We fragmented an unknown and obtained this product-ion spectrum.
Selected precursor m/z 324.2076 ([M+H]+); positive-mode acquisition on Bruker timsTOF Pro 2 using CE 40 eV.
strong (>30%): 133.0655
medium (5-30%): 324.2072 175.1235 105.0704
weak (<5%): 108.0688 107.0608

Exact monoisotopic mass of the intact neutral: 323.1998. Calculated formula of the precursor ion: C20H26N3O+. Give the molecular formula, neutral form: C20H25N3O. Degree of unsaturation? 10. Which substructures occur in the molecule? amide, aniline nitrogen, benzene ring, pyridine, piperidine. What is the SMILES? Cc1ccc(C)c(C(=O)NCC2CCN(c3ccncc3)CC2)c1.
